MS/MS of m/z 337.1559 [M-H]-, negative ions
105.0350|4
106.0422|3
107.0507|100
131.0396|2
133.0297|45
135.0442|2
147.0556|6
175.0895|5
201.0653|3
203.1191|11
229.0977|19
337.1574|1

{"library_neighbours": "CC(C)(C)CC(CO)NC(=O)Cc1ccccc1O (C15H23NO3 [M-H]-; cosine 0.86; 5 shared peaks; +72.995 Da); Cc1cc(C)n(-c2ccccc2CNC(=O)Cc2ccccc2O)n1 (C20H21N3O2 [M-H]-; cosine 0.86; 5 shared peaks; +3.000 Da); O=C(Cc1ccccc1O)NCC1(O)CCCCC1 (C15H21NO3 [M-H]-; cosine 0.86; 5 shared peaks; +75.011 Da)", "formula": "C20H22N2O3", "smiles": "O=C(Cc1ccccc1O)NCc1cccc(NC(=O)C2CCC2)c1", "name": "N-(3-{[2-(2-hydroxyphenyl)acetamido]methyl}phenyl)cyclobutanecarboxamide", "instrument": "Bruker timsTOF Pro 2", "collision_energy": "40 eV", "ccs": "182.3"}
